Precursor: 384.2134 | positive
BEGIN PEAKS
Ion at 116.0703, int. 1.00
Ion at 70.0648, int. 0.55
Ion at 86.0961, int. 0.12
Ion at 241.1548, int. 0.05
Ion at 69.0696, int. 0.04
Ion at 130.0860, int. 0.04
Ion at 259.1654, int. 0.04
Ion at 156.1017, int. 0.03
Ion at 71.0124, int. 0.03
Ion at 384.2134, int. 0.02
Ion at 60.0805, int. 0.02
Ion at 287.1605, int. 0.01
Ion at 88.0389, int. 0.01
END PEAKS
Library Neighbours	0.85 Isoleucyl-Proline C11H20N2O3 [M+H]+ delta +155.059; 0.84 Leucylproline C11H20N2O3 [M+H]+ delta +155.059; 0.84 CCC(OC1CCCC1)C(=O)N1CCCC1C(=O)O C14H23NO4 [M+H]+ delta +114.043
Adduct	[M+H]+
Candidate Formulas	C24H27F2NO (+0.1 ppm), C18H29N3O6 (+1.3 ppm), C13H30ClN7O4 (+3.5 ppm), C19H30FN3O2S (+4.8 ppm); 27 CHNOPSFCl formulas within 5 ppm
Formula	C18H29N3O6
Fragments	116.0703 C5H10NO2+; 86.0961 C5H12N+; 70.0648 C4H8N+
Smiles	CCCNC(=O)C1OC1C(=O)NC(C(=O)N1CCCC1C(=O)O)C(C)CC
Instrument	Orbitrap ID-X
Collision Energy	NCE 15/20/60 merged
